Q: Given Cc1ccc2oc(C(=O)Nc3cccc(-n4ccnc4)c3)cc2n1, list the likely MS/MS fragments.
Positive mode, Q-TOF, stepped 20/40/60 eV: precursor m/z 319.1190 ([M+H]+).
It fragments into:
strong (> 30 %) at m/z 319.120 [C18H15N4O2+].
medium (5–30 %) at m/z 104.050 [C7H6N+],106.066 [C7H8N+],131.061 [C8H7N2+],132.069 [C8H8N2+],134.061 [C8H8NO+],159.080,160.040 [C9H6NO2+],186.067 [C10H8N3O+].
weak (≤ 5 %) at m/z 77.039 [C6H5+],79.055 [C6H7+],116.051 [C8H6N+],117.058 [C8H7N+],143.061 [C9H7N2+],145.040 [C8H5N2O+],161.072.
